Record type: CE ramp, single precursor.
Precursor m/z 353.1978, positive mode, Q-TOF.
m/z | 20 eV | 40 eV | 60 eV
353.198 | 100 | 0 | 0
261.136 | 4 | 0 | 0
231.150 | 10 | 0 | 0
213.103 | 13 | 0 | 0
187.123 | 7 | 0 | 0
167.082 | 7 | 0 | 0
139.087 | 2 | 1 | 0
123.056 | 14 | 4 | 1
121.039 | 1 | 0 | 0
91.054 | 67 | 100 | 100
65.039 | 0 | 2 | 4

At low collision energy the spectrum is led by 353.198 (C20H25N4O2+); at high energy, 91.054 (C7H7+) takes over.
Q: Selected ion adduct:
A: [M+H]+
Q: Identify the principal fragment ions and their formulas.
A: 213.103 C13H13N2O+, 123.056 C6H7N2O+, 91.054 C7H7+
Q: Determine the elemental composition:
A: C20H24N4O2
Q: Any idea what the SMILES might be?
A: CCc1c(C(=O)N2CCCC3C(=O)NCC32)cnn1Cc1ccccc1
